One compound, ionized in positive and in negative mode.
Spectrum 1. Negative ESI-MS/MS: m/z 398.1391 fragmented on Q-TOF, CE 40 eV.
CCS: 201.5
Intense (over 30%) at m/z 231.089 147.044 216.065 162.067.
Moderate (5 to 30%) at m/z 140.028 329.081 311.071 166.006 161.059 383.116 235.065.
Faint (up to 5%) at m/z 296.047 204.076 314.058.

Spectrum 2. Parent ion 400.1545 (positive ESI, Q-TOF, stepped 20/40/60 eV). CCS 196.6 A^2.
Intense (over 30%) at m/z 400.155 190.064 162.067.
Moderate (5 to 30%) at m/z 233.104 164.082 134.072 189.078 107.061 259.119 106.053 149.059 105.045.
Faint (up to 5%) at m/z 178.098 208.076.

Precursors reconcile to 399.1464 from 398.1391 as [M-H]-; 399.1472 from 400.1545 as [M+H]+.
- Formula: C20H22ClN5O2
- Assign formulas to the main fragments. from the [M+H]+ precursor, 233.104 C11H13N4O2+, 189.078 C9H9N4O+, 164.082 C8H10N3O+, 162.067 C8H8N3O+, 134.072 C7H8N3+
- Inferred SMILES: [nH]1c(=O)c2c(C(=O)N3CCN(c4cc(Cl)ccc4C)CC3)cc(C)nc2n1C
